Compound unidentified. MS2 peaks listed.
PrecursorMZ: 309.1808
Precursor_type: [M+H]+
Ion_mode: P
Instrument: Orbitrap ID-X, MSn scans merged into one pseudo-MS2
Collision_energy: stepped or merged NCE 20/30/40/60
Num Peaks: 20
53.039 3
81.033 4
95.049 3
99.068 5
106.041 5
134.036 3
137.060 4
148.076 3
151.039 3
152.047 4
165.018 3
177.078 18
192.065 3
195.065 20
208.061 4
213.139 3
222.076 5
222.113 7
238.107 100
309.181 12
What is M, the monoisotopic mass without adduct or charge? 308.1736. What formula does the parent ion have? C16H25N2O4+. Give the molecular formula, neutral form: C16H24N2O4. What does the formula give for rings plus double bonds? 6. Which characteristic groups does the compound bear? amide, methoxy, tertiary amine, benzene ring, pyrrolidine. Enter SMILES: COc1cc(C(=O)NCCN2CCCC2)cc(OC)c1OC. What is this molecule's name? 3,4,5-trimethoxy-N-[2-(1-pyrrolidinyl)ethyl]benzamide.
